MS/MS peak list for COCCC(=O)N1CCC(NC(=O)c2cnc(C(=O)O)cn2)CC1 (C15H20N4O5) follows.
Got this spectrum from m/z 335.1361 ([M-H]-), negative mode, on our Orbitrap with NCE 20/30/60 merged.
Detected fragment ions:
| m/z | rel. int. | ion |
|---|---|---|
| 41.9981 | 5 | CNO- |
| 70.0293 | 2 | C3H4NO- |
| 79.0297 | 23 | C4H3N2- |
| 122.0355 | 2 | C5H4N3O- |
| 123.0561 | 7 | C6H7N2O- |
| 179.0825 | 3 | C9H11N2O2- |
| 205.1093 | 7 | C10H13N4O- |
| 259.1200 | 100 | C13H15N4O2- |
| 291.1465 | 54 | C14H19N4O3- |
| 335.1365 | 13 | C15H19N4O5- |
